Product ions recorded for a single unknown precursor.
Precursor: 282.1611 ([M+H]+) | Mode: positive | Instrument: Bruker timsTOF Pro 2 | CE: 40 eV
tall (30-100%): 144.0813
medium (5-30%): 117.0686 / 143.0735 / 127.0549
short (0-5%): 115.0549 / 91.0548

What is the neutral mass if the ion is [M+H]+? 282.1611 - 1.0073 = 281.1538 Da.
Formula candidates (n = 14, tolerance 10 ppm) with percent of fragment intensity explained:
C7H20FN9S -2.9 ppm, 90%
C17H19N3O +3.6 ppm, 91%
C10H16FN9 +9.1 ppm, 91%
NOTE: C17H19N3O and C10H16FN9 tie on coverage -> reporting C17H19N3O (+3.6 ppm, RDBE 10)
Assigned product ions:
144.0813 C10H10N+, loss of C7H10N2O
143.0735 C10H9N+, loss of C7H11N2O
127.0549 C10H7+, loss of C7H13N3O
115.0549 C9H7+, loss of C8H13N3O
Which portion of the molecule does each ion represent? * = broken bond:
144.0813 *CCc1c[nH]c2ccccc12
143.0735 *CCc1c[nH]c2ccccc12
The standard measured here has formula C17H19N3O and structure N#CC1(C(=O)NCCc2c[nH]c3ccccc23)CCCC1.
